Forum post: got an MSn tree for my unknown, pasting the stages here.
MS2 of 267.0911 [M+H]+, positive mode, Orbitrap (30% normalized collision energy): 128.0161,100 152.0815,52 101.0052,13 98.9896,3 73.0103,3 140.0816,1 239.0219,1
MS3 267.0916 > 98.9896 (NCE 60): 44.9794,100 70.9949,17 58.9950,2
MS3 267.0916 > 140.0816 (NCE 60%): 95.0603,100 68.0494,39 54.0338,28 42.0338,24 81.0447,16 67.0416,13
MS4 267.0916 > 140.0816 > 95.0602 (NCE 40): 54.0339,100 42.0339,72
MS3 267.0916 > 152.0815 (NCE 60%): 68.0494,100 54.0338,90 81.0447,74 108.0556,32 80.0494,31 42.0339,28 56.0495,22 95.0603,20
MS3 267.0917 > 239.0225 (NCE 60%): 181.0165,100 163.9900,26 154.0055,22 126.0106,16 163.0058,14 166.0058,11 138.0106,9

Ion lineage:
C11H15N4O2S+ -(C7H12N4O)-> C4H3OS+
C11H15N4O2S+ -(C5H5NOS)-> C6H10N3O+ -(CH3NO)-> C5H7N2+
C11H15N4O2S+ -(C4H5NOS)-> C7H10N3O+
formula	C11H14N4O2S
smiles	COc1nscc1CN(C)c1nccc(CO)n1
name	(2-{[(3-methoxy-1,2-thiazol-4-yl)methyl](methyl)amino}pyrimidin-4-yl)methanol
